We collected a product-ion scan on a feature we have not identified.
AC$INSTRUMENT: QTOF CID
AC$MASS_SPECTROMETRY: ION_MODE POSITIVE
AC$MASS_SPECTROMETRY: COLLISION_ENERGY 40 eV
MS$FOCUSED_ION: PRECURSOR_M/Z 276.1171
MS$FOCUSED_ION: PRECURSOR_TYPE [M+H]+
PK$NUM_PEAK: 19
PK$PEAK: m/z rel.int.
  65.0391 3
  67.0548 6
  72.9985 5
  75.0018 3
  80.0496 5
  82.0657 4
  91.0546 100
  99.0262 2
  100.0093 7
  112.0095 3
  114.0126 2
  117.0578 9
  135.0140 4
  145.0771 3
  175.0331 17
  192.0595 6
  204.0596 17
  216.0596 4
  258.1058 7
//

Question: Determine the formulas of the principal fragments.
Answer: 258.1058 C14H16N3S+; 204.0596 C10H10N3S+; 175.0331 C9H7N2S+; 100.0093 C3H4N2S+; 91.0546 C7H7+
Question: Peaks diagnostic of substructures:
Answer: 91.0546 = benzyl/tropylium
Question: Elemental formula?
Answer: C14H17N3OS
Question: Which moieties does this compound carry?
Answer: alcohol; benzene ring
Question: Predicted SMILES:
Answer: n1nc(Cc2ccccc2)sc1NCC(O)C1CC1
